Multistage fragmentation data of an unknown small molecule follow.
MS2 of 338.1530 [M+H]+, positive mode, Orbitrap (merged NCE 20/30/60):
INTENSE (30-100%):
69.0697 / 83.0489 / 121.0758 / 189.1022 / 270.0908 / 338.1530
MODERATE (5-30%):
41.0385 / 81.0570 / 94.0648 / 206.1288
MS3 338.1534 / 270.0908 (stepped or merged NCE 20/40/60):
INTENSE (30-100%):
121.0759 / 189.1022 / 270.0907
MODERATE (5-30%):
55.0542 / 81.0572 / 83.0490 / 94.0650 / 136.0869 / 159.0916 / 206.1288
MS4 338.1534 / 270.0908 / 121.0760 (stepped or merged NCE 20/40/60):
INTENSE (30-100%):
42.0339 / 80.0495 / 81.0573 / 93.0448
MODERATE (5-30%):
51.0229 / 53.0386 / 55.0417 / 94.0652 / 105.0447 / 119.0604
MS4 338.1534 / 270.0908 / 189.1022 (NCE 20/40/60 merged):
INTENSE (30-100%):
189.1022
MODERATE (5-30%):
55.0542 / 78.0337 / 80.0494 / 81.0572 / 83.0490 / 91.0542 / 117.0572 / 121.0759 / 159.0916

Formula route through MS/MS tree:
C16H24N3O3S+, minus C5H8 gives C11H16N3O3S+, minus C4H7NO3S gives C7H9N2+
C16H24N3O3S+, minus C5H8 gives C11H16N3O3S+, minus H3NO2S gives C11H13N2O+
Formula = C16H23N3O3S
Smiles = CC1CC(NS(=O)(=O)c2cccc(N3CC4COCC4C3)n2)C1
